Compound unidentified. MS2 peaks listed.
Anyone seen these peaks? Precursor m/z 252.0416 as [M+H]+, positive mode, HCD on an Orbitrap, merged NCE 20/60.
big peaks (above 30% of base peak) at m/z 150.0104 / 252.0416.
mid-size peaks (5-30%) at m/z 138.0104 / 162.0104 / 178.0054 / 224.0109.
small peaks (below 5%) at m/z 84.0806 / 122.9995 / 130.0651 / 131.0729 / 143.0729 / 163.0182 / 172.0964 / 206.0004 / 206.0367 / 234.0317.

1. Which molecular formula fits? C12H10ClNO3
2. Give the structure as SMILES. CCn1cc(C(=O)O)c(=O)c2cc(Cl)ccc21
